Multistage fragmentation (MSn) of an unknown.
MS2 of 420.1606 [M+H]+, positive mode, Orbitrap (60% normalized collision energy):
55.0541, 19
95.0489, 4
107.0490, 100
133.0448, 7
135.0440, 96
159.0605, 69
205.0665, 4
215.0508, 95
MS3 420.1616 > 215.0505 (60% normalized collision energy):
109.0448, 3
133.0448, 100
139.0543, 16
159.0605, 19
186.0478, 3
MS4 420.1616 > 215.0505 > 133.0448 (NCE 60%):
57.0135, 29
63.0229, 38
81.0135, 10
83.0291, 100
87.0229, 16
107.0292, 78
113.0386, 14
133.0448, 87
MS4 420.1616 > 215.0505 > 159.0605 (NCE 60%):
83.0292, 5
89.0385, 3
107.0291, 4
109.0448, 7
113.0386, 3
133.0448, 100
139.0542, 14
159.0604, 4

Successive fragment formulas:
C25H23FNO4+ -(C12H15NO2)-> C13H8FO2+ -(C2O2)-> C11H8F+
Which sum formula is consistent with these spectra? C25H22FNO4. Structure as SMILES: O=C(O)c1ccc(CN(CC2CC2)C(=O)c2ccc(Oc3ccccc3F)cc2)cc1.
